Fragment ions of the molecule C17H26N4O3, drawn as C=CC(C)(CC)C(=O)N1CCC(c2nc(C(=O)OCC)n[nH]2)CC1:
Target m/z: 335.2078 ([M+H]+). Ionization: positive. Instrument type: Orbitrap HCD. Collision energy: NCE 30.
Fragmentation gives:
strong (>30%): 83.086 55.054 225.135
medium (5-30%): 197.104
weak (<5%): 111.081 251.114 223.120
